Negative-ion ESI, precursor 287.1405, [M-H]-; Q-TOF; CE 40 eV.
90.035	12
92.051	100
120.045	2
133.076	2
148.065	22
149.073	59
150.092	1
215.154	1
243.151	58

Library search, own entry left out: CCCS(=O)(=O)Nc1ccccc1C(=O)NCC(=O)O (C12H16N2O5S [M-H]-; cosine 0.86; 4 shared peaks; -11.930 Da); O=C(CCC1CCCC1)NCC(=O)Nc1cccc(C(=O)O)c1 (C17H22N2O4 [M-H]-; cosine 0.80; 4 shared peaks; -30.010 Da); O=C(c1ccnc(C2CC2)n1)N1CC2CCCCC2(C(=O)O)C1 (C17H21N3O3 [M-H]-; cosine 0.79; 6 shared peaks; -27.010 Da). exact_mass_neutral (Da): 288.1474. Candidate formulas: C16H20N2O3 (+1.3 ppm), C13H21FN2O4 (-2.6 ppm), C14H25O4P (-4.4 ppm), C10H22F2N2O5 (-6.6 ppm); 20 CHNOPSFCl formulas within 10 ppm. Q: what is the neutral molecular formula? C16H20N2O3. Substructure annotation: carboxylic acid, amide, pyridine. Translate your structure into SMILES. Cc1nc(C(=O)N(C)CC2CC=CCC2)ccc1C(=O)O.
